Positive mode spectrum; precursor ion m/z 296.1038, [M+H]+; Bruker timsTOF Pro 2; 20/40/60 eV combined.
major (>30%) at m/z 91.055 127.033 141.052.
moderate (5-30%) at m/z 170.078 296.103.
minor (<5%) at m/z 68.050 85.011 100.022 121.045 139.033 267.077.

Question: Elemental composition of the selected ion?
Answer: C14H16F2N3S+
Question: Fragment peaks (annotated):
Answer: 141.052 C8H7F2+; 127.033 C5H7N2S+; 91.055 C7H7+
Question: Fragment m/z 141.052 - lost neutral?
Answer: C6H9N3S
Question: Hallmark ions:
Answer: 91.055 = benzyl/tropylium
Question: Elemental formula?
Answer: C14H15F2N3S
Question: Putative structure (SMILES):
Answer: FC(F)C(NCc1nnc(C2CC2)s1)c1ccccc1
